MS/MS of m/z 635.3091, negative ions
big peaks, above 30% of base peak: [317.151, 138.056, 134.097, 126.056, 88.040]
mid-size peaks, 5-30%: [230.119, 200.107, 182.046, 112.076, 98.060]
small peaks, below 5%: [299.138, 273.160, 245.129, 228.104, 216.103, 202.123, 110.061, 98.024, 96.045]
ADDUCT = [2M-H]-
FORMULA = C17H22N2O4
PRECURSOR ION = C34H43N4O8-
FRAGMENTS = 317.151 C17H21N2O4-; 230.119 C14H16NO2-; 182.046 C8H8NO4-; 138.056 C7H8NO2-; 134.097 C9H12N-; 126.056 C6H8NO2-; 98.060 C5H8NO-; 88.040 C3H6NO2-
GROUPS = carboxylic acid; amide; lactam; benzene ring
SMILES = Cc1cc(C)c(N2CC(C(=O)NC(C)C(=O)O)CC2=O)c(C)c1
INSTRUMENT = Bruker timsTOF Pro 2
COLLISION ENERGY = 60 eV
CCS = 252.7
